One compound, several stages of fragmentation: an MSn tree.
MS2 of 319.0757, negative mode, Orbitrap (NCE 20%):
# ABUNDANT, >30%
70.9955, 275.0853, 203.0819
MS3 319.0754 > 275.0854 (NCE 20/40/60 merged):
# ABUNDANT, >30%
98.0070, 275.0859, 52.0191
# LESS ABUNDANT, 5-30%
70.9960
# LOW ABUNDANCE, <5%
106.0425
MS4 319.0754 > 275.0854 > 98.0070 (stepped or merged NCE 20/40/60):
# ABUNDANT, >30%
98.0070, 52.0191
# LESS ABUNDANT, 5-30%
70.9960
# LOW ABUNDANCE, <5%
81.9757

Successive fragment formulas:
C15H15N2O4S- -(CO2)-> C14H15N2O2S- -(C10H11NO2)-> C4H4NS-
1. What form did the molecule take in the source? [M-H]-
2. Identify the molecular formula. C15H16N2O4S
3. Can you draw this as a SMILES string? COc1cc(C(=O)NCc2nc(C)c(C(=O)O)s2)ccc1C
